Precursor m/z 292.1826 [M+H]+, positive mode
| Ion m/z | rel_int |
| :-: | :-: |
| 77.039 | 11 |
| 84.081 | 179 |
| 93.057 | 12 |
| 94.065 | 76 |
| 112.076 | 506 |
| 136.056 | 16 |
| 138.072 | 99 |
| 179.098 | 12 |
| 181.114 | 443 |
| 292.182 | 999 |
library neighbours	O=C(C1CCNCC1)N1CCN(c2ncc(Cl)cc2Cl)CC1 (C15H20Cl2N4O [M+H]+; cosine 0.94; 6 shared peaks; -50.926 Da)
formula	C16H22FN3O
fragments	181.114 C10H14FN2+, 112.076 C6H10NO+, 84.081 C5H10N+
smiles	c1(N2CCN(C(=O)C3CCNCC3)CC2)ccc(F)cc1
instrument	Bruker timsTOF Pro 2
collision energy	20/40/60 eV combined
ccs	176.0
